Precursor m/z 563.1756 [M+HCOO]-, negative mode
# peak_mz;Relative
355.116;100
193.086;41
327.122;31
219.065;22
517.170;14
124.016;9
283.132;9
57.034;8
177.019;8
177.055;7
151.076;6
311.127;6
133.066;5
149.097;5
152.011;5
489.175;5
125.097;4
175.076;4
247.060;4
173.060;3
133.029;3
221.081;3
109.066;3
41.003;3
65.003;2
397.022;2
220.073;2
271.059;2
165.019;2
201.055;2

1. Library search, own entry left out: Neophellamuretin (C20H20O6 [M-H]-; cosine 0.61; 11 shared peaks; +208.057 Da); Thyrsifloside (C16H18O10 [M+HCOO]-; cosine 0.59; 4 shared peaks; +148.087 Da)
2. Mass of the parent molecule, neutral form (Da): 518.1788
3. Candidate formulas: C26H27ClN8S (+1.2 ppm), C26H30O11 (-2.7 ppm), C13H31ClF4N10OS2 (+4.9 ppm); 228 CHNOPSFCl formulas within 5 ppm
4. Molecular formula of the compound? C26H30O11
5. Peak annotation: 517.170 C26H29O11-, 355.116 C20H19O6-, 327.122 C19H19O5-, 219.065 C12H11O4-, 193.086 C11H13O3-
6. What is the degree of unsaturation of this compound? 12
7. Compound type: Flavonoids / Flavonoid glycosides
8. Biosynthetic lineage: Shikimates and Phenylpropanoids > Flavonoids
9. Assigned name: Phellamurin
10. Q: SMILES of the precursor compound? CC(C)=CCc1c(OC2OC(CO)C(O)C(O)C2O)cc(O)c2c1OC(c1ccc(O)cc1)C(O)C2=O
11. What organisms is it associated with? Phellodendron amurense, Phellodendron chinense, Epimedium pubescens
12. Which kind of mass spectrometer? Orbitrap ID-X, MSn scans merged into one pseudo-MS2
13. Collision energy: NCE 15/20/40/60 merged
